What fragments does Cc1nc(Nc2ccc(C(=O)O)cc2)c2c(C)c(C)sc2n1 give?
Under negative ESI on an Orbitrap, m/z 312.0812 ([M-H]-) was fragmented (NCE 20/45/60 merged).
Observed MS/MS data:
57.9751:2 177.0361:7 252.0599:9[C14H10N3S-] 253.0681:3 268.0913:59[C15H14N3S-] 312.0813:100[C16H14N3O2S-]
